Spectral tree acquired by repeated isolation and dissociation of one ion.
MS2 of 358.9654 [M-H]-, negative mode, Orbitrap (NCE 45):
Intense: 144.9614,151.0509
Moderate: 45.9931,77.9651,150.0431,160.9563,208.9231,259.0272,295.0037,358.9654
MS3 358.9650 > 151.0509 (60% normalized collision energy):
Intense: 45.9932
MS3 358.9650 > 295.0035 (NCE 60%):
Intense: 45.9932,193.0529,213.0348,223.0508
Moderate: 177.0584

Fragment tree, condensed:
C13H9Cl2N2O4S- -(C6H2Cl2O2S)-> C7H7N2O2-
1. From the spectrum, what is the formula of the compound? C13H10Cl2N2O4S
2. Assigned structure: Cc1cc([N+](=O)[O-])ccc1NS(=O)(=O)c1cc(Cl)ccc1Cl
